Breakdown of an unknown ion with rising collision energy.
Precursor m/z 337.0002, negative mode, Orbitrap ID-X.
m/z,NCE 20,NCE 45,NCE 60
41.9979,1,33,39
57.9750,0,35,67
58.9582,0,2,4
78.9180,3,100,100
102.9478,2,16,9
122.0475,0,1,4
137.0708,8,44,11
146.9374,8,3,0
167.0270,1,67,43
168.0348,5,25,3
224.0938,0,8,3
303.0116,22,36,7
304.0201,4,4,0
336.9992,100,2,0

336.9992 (C14H14BrN2OS-) dominates at low energy and 78.9180 (Br-) at high energy.
{"adduct": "[M-H]-", "fragments": "168.0348 C7H8N2OS-, 167.0270 C7H7N2OS-, 137.0708 C7H9N2O-, 78.9180 Br-, 41.9979 CNO-", "formula": "C14H15BrN2OS", "smiles": "CCc1c(C)[nH]c(SCc2ccc(Br)cc2)nc1=O"}
